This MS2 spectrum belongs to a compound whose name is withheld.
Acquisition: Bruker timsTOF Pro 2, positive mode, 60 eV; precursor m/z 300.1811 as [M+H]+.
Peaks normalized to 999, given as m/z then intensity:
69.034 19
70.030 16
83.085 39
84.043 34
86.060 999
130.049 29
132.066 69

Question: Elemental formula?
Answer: C15H25NO5
Question: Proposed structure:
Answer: CCC(OC1CCCCC1)C(=O)N1CCOC(C(=O)O)C1
Question: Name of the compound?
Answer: 4-[2-(cyclohexyloxy)butanoyl]morpholine-2-carboxylic acid
